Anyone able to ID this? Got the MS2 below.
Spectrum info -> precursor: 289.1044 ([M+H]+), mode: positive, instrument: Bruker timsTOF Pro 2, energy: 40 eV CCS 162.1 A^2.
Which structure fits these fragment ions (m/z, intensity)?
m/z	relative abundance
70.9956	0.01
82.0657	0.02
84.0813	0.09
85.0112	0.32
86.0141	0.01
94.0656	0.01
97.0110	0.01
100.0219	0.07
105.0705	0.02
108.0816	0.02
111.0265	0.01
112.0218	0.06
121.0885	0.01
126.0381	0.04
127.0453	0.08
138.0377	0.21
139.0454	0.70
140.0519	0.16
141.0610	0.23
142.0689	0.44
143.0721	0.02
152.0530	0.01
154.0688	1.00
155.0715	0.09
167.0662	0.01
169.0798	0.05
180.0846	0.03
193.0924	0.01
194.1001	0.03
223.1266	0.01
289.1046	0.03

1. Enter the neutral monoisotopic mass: 288.0966
2. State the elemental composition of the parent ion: C12H21N2O2S2+
3. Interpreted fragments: 154.0688 C8H12NS+; 142.0689 C7H12NS+; 141.0610 C7H11NS+; 139.0454 C7H9NS+; 138.0377 C7H8NS+
4. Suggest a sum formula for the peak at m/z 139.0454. C7H9NS+
5. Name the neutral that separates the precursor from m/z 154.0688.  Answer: C4H9NO2S
6. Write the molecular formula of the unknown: C12H20N2O2S2
7. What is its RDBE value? 4
8. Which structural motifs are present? sulfonamide, thiazole
9. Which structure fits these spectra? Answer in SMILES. CC(C)c1nc(CCNS(=O)(=O)C2(C)CC2)cs1
